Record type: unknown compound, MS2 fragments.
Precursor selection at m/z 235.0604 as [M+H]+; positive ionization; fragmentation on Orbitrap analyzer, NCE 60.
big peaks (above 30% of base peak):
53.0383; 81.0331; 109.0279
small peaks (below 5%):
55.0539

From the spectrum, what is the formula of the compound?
C12H10O5
Propose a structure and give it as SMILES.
O=Cc1ccc(COCc2ccc(C=O)o2)o1
Name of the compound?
Cirsiumaldehyde
